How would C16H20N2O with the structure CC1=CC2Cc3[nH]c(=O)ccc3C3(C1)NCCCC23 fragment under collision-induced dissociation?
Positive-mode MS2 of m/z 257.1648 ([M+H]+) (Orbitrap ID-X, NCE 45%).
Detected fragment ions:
56.0494	66	C3H6N+
81.0698	87	C6H9+
93.0698	119	C7H9+
95.0855	75	C7H11+
107.0855	148	C8H11+
134.0600	176
146.0600	339	C9H8NO+
148.0757	181	C9H10NO+
158.0601	260	C10H8NO+
160.0757	242	C10H10NO+
172.0758	133	C11H10NO+
184.0758	262	C12H10NO+
186.0913	70	C12H12NO+
198.0914	605	C13H12NO+
199.0992	99	C13H13NO+
212.1071	369	C14H14NO+
214.1228	281	C14H16NO+
228.1386	70	C15H18NO+
240.1385	999	C16H18NO+
257.1650	373	C16H21N2O+
